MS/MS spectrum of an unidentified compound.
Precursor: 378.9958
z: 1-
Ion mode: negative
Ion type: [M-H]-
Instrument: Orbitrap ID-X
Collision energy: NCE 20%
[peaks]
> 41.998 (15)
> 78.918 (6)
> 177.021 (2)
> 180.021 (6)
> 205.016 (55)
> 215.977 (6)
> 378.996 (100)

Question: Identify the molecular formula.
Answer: C15H14BrClN4O
Question: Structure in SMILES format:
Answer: Cc1c(Br)c(C(=O)NCc2cc3cc(Cl)ccc3[nH]2)nn1C
